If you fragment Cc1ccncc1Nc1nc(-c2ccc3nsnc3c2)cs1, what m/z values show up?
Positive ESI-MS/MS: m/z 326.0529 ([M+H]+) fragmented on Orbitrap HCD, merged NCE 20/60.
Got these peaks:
132.0680: 13% / 133.0633: 13% / 134.0711: 10% / 149.0166: 6% / 191.9809: 11% / 192.9888: 9% / 292.0654: 8% / 326.0525: 100%
